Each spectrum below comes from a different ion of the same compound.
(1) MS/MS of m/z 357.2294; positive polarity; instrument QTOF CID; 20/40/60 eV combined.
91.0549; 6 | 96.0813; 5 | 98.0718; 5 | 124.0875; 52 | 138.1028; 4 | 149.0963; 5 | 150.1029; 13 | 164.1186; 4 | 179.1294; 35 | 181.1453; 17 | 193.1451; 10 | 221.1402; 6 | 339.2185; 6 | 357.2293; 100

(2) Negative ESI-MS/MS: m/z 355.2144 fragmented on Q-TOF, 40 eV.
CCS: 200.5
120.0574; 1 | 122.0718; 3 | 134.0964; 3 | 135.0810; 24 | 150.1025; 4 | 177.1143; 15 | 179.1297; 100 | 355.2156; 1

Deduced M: 356.2221 from 357.2294 as [M+H]+; 356.2217 from 355.2144 as [M-H]-.
Question: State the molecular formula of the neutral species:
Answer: C20H28N4O2
Question: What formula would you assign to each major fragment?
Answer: from the [M+H]+ precursor, 193.1451 C10H17N4+, 181.1453 C9H17N4+, 179.1294 C9H15N4+, 150.1029 C8H12N3+, 124.0875 C6H10N3+
Question: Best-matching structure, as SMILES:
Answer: CCc1nc(C2CCN(C(=O)COc3ccc(C(C)C)cc3)CC2)n[nH]1
